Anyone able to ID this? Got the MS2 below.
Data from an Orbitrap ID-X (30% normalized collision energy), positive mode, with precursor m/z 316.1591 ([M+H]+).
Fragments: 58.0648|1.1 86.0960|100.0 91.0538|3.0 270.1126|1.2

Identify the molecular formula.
C16H21N5S
Compound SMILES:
C(c1nnc2sc(CCc3ccccc3)nn12)N(CC)CC
